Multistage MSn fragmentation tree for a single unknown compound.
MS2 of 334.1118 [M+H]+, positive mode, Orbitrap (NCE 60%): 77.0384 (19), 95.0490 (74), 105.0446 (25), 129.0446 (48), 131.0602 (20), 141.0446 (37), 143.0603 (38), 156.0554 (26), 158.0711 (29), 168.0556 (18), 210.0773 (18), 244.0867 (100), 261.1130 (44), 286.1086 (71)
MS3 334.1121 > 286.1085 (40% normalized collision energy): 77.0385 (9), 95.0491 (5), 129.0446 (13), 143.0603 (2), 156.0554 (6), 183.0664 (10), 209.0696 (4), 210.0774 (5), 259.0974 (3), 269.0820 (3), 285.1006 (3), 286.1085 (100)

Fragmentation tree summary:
C18H16N5S+ -(CH4S)-> C17H12N5+
Candidate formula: C18H15N5S
Write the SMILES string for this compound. CSc1nc(Nc2ccccc2)c2cnn(-c3ccccc3)c2n1
